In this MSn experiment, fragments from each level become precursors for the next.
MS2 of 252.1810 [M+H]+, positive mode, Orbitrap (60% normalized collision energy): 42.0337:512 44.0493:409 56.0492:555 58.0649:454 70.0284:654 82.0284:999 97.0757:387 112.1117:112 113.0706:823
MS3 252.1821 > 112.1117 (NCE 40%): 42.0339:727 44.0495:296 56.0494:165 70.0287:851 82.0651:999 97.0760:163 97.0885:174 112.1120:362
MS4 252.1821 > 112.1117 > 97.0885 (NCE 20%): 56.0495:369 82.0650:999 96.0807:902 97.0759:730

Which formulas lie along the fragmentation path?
C12H22N5O+ -(C5H8N4O)-> C7H14N+ -(CH3)-> C6H11N+
Formula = C12H21N5O
Smiles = CC(C)C1CN(C)CCN1C(=O)c1cnnn1C
